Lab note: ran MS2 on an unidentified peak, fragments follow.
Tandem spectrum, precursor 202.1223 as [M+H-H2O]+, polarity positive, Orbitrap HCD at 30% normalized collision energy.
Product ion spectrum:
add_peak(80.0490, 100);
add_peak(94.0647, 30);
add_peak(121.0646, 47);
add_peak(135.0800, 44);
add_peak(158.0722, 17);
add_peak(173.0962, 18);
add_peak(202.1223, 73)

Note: [M+H-H2O]+ assumed; M = 202.1223 + 17.0033 = 219.1256 Da.
At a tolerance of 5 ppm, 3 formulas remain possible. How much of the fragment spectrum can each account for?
C13H17NO2 -1.6 ppm, 100%
Top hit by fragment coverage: C13H17NO2 [-1.6 ppm, RDBE 6]
My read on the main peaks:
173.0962 C12H13O+, loss of CH3N
158.0722 C11H10O+, loss of C2H6N
135.0800 C9H11O+, loss of C4H5N
121.0646 C8H9O+, loss of C5H7N
94.0647 C6H8N+, loss of C7H8O
80.0490 C5H6N+, loss of C8H10O
Compound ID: (4-methoxyphenyl)(piperidin-4-yl)methanone; molecular formula C13H17NO2; SMILES COc1ccc(C(=O)C2CCNCC2)cc1
